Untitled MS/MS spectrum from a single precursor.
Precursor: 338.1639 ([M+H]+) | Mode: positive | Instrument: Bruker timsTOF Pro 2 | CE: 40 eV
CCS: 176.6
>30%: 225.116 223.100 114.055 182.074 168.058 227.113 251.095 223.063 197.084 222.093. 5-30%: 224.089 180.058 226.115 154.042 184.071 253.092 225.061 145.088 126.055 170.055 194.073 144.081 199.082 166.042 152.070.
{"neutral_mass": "337.1557", "precursor_ion": "C17H25ClN3O2+", "fragments": "251.095 C13H16ClN2O+, 225.116 C12H18ClN2+, 223.100 C12H16ClN2+, 223.063 C11H12ClN2O+, 197.084 C10H14ClN2+, 182.074 C10H13ClN+, 168.058 C9H11ClN+, 114.055 C5H8NO2+", "formula": "C17H24ClN3O2", "rdbe": "7", "groups": "amide; aniline nitrogen; benzene ring; aryl chloride", "smiles": "CCNC(=O)CC(=O)N1CCCN(c2cccc(Cl)c2C)CC1", "name": "3-[4-(3-chloro-2-methylphenyl)-1,4-diazepan-1-yl]-N-ethyl-3-oxopropanamide"}
